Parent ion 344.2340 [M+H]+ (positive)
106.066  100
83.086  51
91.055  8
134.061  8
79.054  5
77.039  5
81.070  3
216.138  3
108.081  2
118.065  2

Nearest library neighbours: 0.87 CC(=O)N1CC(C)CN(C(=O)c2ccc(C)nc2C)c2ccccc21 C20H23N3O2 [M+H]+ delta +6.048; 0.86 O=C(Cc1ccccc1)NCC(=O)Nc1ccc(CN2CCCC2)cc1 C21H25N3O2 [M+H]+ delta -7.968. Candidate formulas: C12H31ClFN7O (+1.3 ppm), C20H29N3O2 (+2.2 ppm), C18H34NO3P (-2.6 ppm); 21 CHNOPSFCl formulas within 10 ppm. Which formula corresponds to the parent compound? C20H29N3O2. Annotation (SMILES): CC(=O)N1CCN(Cc2ccccc2NC(=O)C2CCCCC2)CC1. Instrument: Bruker timsTOF Pro 2. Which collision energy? 60 eV. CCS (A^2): 188.5.
